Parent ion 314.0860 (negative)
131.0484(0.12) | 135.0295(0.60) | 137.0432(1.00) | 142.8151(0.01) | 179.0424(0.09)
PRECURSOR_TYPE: [M-H]-. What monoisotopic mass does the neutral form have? 315.0929. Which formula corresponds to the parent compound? C17H17NO3S. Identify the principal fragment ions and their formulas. 179.0424 C9H9NOS-; 137.0432 C8H9S-; 135.0295 C8H7S-. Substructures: carboxylic acid, amide, benzene ring, thiophene. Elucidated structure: C1(C(=O)NCc2cccc(C(=O)O)c2)CC1c1sccc1C. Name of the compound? 3-({[2-(3-methylthiophen-2-yl)cyclopropyl]formamido}methyl)benzoic acid. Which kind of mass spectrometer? Bruker timsTOF Pro 2. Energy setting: 40 eV. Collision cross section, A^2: 194.7.
